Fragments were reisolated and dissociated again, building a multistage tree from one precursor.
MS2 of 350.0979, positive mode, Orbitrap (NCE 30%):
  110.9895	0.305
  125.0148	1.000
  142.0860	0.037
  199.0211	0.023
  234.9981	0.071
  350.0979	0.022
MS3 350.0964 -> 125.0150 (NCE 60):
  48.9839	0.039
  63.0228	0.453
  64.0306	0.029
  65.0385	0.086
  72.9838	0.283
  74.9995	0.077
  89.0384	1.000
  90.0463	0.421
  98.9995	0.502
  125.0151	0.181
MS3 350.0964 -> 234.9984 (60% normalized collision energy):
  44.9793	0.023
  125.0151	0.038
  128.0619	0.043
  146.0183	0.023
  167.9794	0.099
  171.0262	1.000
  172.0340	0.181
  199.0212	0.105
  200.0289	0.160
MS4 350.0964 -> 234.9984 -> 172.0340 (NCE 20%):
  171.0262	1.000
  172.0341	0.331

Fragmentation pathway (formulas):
C18H21ClNO2S+ -(C11H15NO2S)-> C7H6Cl+
adduct: [M+H]+
formula: C18H20ClNO2S
smiles: O=C(c1ccsc1)N1CCC(COCc2ccc(Cl)cc2)CC1
